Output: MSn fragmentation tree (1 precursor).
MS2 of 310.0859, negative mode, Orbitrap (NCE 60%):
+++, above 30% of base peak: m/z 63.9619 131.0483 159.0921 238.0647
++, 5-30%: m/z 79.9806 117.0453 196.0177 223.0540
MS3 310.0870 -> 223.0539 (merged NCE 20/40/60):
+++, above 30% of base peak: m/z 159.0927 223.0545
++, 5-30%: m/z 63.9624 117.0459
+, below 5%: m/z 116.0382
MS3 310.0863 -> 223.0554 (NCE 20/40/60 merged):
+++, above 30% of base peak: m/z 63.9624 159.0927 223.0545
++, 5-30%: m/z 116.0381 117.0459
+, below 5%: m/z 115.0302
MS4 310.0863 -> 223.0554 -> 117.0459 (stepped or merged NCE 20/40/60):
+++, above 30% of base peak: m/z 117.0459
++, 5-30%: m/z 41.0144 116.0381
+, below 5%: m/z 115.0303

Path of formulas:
C13H16N3O4S- -(C3H5NO2)-> C10H11N2O2S- -(C3H6O2S)-> C7H5N2-
Adduct	[M-H]-
Formula	C13H17N3O4S
Smiles	c12cnn(C(C)C)c1ccc(S(=O)(=O)NC(C)C(=O)O)c2
